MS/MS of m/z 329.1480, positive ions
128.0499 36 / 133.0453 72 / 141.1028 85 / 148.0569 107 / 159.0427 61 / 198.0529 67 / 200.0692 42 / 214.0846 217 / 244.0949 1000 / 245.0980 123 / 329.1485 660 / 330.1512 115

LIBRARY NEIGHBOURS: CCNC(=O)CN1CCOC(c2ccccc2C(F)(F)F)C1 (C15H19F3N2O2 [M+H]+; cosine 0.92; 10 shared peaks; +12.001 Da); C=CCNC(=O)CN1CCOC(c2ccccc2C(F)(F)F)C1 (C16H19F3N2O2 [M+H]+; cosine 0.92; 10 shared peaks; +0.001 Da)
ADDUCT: [M+H]+
CANDIDATE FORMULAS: C16H19F3N2O2 (+2.6 ppm), C12H26Cl2N4O2 (-7.8 ppm), C19H16N6 (-8.9 ppm); 50 CHNOPSFCl formulas within 10 ppm
FORMULA: C16H19F3N2O2
SMILES: O=C(CN1CCOC(c2ccccc2C(F)(F)F)C1)NC1CC1
NAME: N-cyclopropyl-2-{2-[2-(trifluoromethyl)phenyl]morpholin-4-yl}acetamide
INSTRUMENT: Bruker timsTOF Pro 2
COLLISION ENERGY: 20/40/60 eV combined
CCS: 174.2
